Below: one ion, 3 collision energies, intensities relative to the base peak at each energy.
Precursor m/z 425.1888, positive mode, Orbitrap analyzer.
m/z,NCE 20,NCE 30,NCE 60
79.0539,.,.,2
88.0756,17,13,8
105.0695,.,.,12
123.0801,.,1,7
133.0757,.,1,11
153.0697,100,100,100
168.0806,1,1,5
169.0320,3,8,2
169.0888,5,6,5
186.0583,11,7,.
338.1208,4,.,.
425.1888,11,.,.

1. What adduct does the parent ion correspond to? [M+H]+
2. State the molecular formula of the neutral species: C24H28N2O3S
3. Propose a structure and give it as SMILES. Cc1ccc(S(=O)(=O)NCC(c2cccc3ccccc23)N2CCOCC2)cc1C
